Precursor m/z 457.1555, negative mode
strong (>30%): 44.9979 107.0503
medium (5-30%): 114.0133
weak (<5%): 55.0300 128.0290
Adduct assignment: [M+HCOO]-. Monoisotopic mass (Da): 412.1569. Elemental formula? C21H24N4O3S. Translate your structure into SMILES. COc1ccc(CNC(=O)CSc2nnc(COc3ccccc3C)n2C)cc1. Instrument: Orbitrap ID-X. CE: 60% (normalized).
